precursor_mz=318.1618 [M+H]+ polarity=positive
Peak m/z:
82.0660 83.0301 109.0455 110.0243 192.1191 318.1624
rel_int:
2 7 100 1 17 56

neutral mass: 317.1540
formula: C17H20FN3O2
precursor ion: C17H21FN3O2+
diagnostic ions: 109.0455 = fluorobenzyl
smiles: Cc1ocnc1C(=O)NC1CCN(Cc2ccc(F)cc2)CC1
instrument: Bruker timsTOF Pro 2
collision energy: stepped 20/40/60 eV
ccs: 172.1
